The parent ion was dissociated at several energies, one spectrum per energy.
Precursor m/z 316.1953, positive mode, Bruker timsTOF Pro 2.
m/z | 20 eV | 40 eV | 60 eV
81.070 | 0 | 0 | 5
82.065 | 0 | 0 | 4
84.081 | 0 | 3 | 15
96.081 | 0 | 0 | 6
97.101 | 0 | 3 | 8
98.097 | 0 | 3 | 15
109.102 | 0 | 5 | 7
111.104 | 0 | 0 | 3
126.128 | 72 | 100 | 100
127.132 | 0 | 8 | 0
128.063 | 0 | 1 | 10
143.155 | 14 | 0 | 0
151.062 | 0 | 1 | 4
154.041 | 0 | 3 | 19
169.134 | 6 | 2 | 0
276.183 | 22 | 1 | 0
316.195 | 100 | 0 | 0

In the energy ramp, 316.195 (C14H24F2N5O+) starts as the base peak and 126.128 (C8H16N+) ends as it.
adduct: [M+H]+
fragments: 276.183 C14H22N5O+; 154.041 C6H5FN3O+; 143.155 C8H19N2+; 126.128 C8H16N+; 98.097 C6H12N+; 84.081 C5H10N+
formula: C14H23F2N5O
smiles: Cn1ncc(NC(=O)NC2CCNCC(C)(C)C2)c1C(F)F
